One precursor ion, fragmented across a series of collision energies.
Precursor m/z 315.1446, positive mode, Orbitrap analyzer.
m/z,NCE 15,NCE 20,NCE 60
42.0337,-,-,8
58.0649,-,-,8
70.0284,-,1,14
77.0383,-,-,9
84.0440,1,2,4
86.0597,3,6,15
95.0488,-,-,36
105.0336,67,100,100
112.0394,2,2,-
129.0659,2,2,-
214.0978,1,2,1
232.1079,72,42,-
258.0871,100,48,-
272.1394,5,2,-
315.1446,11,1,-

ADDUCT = [M+H]+
FRAGMENTS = 258.0871 C13H12N3O3+; 232.1079 C12H14N3O2+; 86.0597 C4H8NO+; 70.0284 C3H4NO+
FORMULA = C16H18N4O3
SMILES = O=C(NC1CC1)N1CCOC(c2noc(-c3ccccc3)n2)C1
